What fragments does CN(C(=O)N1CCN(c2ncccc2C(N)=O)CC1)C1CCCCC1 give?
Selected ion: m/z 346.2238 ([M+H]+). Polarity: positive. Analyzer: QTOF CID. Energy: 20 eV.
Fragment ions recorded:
346.2245[0.830] C18H28N5O2+;
233.1038[0.372] C11H13N4O2+;
207.1245[0.167] C10H15N4O+;
190.1020[0.200];
189.1140[0.397] C10H13N4+;
140.1074[1.000] C8H14NO+;
83.0862[0.439] C6H11+
